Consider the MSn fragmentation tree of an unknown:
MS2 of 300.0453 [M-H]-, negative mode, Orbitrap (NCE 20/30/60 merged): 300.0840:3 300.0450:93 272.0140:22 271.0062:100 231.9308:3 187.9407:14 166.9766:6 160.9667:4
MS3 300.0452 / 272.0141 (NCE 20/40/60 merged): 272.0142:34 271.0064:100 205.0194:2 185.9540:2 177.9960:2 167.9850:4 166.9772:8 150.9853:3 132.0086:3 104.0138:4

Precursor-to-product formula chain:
C13H15ClNO3S-, minus C2H4 gives C11H11ClNO3S-
What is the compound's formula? C13H16ClNO3S. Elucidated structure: CCOc1cc(C(=S)N2CCOCC2)cc(Cl)c1O.
